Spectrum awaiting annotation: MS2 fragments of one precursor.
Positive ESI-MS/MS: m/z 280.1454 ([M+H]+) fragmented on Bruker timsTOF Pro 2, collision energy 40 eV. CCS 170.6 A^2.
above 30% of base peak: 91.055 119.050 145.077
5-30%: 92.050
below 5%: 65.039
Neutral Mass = 279.1372
Precursor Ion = C17H18N3O+
Fragments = 145.077 C9H9N2+, 119.050 C8H7O+, 92.050 C6H6N+, 91.055 C7H7+
Formula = C17H17N3O
Rdbe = 11
Groups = amide; benzene ring; imidazole
Smiles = Cc1ccc(C(=O)NC(C)c2nc3ccccc3[nH]2)cc1
